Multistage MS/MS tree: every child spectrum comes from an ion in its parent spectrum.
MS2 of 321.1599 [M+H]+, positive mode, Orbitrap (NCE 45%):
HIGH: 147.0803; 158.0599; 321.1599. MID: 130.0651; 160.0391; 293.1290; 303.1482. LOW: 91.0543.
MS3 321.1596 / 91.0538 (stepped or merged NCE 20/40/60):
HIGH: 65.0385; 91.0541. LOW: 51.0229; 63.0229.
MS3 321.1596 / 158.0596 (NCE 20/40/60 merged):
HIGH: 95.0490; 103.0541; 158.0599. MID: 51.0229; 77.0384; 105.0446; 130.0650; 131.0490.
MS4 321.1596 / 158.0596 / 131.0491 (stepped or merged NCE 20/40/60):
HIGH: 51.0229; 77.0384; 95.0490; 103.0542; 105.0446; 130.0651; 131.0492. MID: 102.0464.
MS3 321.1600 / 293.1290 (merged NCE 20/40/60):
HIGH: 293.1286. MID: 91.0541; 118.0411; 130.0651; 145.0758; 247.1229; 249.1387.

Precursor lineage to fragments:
C20H21N2O2+, minus C13H14N2O2 gives C7H7+
C20H21N2O2+, minus C10H13NO gives C10H8NO+, minus CHN gives C9H7O+
C20H21N2O2+, minus C2H4 gives C18H17N2O2+
{"formula": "C20H20N2O2", "smiles": "CCCc1ccc(C(=O)NCc2ccc(-c3ccoc3)nc2)cc1"}
